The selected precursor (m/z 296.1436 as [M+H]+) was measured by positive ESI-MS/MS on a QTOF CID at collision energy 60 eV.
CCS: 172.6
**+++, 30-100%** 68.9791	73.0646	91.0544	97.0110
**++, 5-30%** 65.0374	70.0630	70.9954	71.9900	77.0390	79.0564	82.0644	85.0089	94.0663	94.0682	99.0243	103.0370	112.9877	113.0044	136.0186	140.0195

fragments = 94.0663 C6H8N+; 82.0644 C5H8N+; 73.0646 C4H9O+; 65.0374 C5H5+
formula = C14H21N3O2S
groups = amide; morpholine
smiles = CCC1CN(C(=O)c2snnc2C2CC2)CC(CC)O1
name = 4-(4-cyclopropyl-1,2,3-thiadiazole-5-carbonyl)-2,6-diethylmorpholine
